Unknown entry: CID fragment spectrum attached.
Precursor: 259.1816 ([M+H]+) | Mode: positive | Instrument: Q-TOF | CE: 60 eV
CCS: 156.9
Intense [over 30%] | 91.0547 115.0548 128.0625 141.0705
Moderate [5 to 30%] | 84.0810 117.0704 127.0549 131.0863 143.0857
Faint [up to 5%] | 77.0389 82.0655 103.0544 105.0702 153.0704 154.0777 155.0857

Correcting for [M+H]+, the parent compound comes out at 259.1816 - 1.0073 = 258.1743 Da.
A 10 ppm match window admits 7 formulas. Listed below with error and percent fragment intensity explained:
C13H23FN2O2 -0.1 ppm, 2%
C16H22N2O +4.3 ppm, 99%
C6H20F2N8O +5.8 ppm, 41%
C13H26N2OS -8.8 ppm, 2%
On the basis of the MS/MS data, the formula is C16H22N2O (+4.3 ppm; 7 rings and double bonds).
Observed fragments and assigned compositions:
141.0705 C11H9+, loss of C5H14N2O
131.0863 C10H11+, loss of C6H12N2O
128.0625 C10H8+, loss of C6H15N2O
127.0549 C10H7+, loss of C6H16N2O
117.0704 C9H9+, loss of C7H14N2O
115.0548 C9H7+, loss of C7H16N2O
91.0547 C7H7+, loss of C9H16N2O; benzyl/tropylium
This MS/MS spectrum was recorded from NC(=O)CN1CCCC1C1CCCc2ccccc21, which has the formula C16H22N2O.
